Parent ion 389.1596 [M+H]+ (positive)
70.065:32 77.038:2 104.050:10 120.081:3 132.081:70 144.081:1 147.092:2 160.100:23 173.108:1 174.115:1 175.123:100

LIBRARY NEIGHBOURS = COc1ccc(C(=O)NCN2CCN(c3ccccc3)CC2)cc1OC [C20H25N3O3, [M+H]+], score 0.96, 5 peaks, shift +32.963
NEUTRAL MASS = 388.1511
FORMULA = C20H19F3N4O
FRAGMENTS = 175.123 C11H15N2+, 104.050 C7H6N+, 70.065 C4H8N+
GROUPS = tertiary amine; aniline nitrogen; benzene ring; piperazine; trifluoromethyl
SMILES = FC(F)(F)c1cccc(-c2noc(CN3CCN(c4ccccc4)CC3)n2)c1
INSTRUMENT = Bruker timsTOF Pro 2
COLLISION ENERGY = 40 eV
CCS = 187.4
